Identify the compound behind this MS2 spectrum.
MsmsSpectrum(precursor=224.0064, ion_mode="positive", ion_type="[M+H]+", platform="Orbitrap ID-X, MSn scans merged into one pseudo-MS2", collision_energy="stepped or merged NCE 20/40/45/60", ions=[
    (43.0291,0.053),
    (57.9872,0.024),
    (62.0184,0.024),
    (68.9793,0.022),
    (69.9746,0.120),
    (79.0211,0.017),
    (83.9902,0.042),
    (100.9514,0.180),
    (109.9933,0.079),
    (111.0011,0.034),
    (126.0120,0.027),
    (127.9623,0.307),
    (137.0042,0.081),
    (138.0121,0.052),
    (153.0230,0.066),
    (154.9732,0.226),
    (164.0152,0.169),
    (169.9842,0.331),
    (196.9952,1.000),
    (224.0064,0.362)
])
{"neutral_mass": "222.9986", "precursor_ion": "C7H6N5S2+", "fragments": "196.9952 C6H5N4S2+, 169.9842 C5H4N3S2+, 164.0152 C6H4N4S+, 154.9732 C5H3N2S2+, 138.0121 C5H4N3S+, 137.0042 C5H3N3S+", "neutral_losses": "CHN (hydrogen cyanide) to 196.9952", "formula": "C7H5N5S2", "smiles": "N#CSc1cc(SC#N)c(N)nc1N"}
